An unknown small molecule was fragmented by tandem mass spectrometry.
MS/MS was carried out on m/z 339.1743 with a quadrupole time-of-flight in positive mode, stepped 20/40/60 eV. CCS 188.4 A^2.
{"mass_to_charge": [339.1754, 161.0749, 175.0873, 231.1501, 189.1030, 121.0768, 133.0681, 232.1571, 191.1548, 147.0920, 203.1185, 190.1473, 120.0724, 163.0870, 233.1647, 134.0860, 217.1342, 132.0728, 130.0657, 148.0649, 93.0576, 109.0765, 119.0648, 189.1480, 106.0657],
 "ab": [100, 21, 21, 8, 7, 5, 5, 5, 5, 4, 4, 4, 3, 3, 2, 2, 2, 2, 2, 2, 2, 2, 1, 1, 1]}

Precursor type [M+H]+; M(neutral) = 339.1743 - 1.0073 = 338.1670 Da.
Mass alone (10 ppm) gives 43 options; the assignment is C17H26N2O3S, error +1.8 ppm, RDBE 6.
Here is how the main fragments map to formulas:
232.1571 C14H20N2O+, loss of C3H7O2S
231.1501 C14H19N2O+, loss of C3H8O2S
189.1030 C11H13N2O+, loss of C6H14O2S
175.0873 C10H11N2O+, loss of C7H16O2S
121.0768 C7H9N2+, loss of C10H18O3S
Formula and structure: C17H26N2O3S; CCCS(=O)(=O)CC(=O)Nc1cccc(N2CCCCCC2)c1
